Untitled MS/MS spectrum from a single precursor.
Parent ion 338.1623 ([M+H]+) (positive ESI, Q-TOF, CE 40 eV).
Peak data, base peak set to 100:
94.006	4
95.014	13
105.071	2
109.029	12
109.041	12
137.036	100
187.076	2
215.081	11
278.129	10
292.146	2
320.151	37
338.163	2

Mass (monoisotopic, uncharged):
337.1539
What's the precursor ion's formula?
C18H20N5O2+
m/z 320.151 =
C18H18N5O+
NEUTRAL_LOSSES:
H2O (water) to 320.151
What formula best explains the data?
C18H19N5O2
Sum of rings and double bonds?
12
Which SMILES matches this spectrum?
Cc1ccccc1CCc1cc(NC(=O)c2ccc(=O)n(C)n2)[nH]n1
